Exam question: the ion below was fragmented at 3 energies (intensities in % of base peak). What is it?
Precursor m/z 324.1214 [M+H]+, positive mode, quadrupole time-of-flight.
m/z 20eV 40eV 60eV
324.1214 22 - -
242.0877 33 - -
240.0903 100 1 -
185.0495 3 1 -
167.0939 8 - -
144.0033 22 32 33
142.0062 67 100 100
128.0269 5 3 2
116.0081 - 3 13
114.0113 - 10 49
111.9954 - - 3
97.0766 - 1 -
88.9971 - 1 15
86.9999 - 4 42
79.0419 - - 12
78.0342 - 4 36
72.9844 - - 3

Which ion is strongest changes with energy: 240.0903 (C11H15ClN3O+) at the low end, 142.0062 (C6H5ClNO+) at the high end.
Interpreted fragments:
240.0903 C11H15ClN3O+, 142.0062 C6H5ClNO+, 114.0113 C5H5ClN+, 79.0419 C5H5N+, 78.0342 C5H4N+
What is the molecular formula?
C14H18ClN5O2
Inferred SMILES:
Cc1nc(CN2CCN(C(=O)c3cc(Cl)cn3C)CC2)no1
